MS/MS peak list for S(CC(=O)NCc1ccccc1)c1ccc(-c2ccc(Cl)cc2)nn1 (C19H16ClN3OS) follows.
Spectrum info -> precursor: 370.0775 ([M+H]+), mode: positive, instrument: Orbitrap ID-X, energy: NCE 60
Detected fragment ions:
m/z, RelativeIntensity, Annotation
91.0538, 15, C7H7+
164.0259, 3, 
171.0261, 4, 
172.0340, 4, 
176.0259, 3, 
199.0322, 5, C11H7N2S+
200.0400, 18, C11H8N2S+
202.0289, 6, 
207.0028, 8, 
207.9982, 5, 
235.0090, 100, C11H8ClN2S+
263.0040, 5, C12H8ClN2OS+
